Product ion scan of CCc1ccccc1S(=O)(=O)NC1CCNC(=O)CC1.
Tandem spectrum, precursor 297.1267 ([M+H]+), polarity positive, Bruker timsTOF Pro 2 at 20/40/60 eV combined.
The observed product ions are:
strong (>30%): 105.0708 [C8H9+] 297.1275 [C14H21N2O3S+]
medium (5-30%): 77.0397 [C6H5+] 79.0553 [C6H7+] 103.0552 [C8H7+] 169.0326 [C8H9O2S+] 252.0698 [C12H14NO3S+] 280.1006 [C14H18NO3S+]
weak (<5%): 112.0767 [C6H10NO+] 125.0717 [C6H9N2O+]
CCS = 166.6
